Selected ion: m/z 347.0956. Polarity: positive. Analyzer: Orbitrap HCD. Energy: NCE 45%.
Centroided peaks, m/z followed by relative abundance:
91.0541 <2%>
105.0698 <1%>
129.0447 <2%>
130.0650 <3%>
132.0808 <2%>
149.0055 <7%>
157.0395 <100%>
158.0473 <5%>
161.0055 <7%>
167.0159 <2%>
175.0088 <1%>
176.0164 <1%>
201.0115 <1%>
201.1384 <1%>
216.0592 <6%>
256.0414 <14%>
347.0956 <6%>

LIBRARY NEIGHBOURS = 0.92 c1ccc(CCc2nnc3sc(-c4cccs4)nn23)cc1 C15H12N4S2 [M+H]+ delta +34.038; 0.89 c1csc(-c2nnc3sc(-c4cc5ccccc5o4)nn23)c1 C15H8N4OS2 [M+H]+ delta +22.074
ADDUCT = [M+H]+
FORMULA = C19H14N4OS
FRAGMENTS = 256.0414 C12H8N4OS+
DIAGNOSTIC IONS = 91.0541 = benzyl/tropylium
SMILES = C(Cc1nnc2sc(-c3cc4ccccc4o3)nn12)c1ccccc1
